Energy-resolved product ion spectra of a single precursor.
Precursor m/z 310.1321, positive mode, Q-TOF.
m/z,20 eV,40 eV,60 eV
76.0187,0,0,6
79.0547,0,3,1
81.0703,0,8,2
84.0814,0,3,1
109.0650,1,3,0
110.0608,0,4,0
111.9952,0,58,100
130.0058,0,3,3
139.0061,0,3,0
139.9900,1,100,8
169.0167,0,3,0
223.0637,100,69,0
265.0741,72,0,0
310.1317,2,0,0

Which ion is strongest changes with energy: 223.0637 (C11H12ClN2O+) at the low end, 111.9952 (C5H3ClN+) at the high end.
Adduct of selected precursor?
[M+H]+
Which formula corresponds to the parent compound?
C15H20ClN3O2
Annotated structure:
CCNC(=O)CC1CCCCN1C(=O)c1ncccc1Cl
